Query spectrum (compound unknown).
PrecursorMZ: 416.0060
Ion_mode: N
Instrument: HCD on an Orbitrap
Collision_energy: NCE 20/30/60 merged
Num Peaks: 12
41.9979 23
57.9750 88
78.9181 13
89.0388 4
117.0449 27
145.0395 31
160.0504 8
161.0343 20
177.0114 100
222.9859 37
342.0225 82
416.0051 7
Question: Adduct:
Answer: [M-H]-
Question: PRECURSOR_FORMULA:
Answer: C18H15BrN3O2S-
Question: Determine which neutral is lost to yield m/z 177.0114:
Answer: C10H10BrNO
Question: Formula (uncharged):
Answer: C18H16BrN3O2S
Question: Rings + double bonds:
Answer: 12
Question: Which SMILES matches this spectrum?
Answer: C(=O)(Cn1nc(-c2ccccc2)oc1=S)Nc1c(C)cc(Br)cc1C
